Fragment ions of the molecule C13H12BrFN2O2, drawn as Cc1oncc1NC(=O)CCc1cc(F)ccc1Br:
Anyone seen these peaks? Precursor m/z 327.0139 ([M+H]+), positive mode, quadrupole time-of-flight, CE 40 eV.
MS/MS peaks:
72.0445 11 C3H6NO+
99.0558 4 C4H7N2O+
101.0392 3
102.0466 5 C8H6+
121.0453 6 C8H6F+
122.0532 100 C8H7F+
133.0451 4 C9H6F+
134.0530 18 C9H7F+
161.0641 9
186.9551 7 C7H5BrF+
188.9538 9
200.9715 24 C8H7BrF+
CCS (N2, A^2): 161.3
